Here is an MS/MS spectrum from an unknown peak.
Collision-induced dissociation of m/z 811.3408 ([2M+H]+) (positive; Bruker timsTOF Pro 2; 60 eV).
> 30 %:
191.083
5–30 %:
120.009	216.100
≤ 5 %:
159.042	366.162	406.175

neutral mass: 405.1664
formula: C21H22F3N3O2
name: N-cyclopropyl-5-(pyrrolidine-1-carbonyl)-N-{[4-(trifluoromethyl)phenyl]methyl}-1H-pyrrole-3-carboxamide
smiles: FC(F)(F)c1ccc(CN(C(=O)c2c[nH]c(C(=O)N3CCCC3)c2)C2CC2)cc1
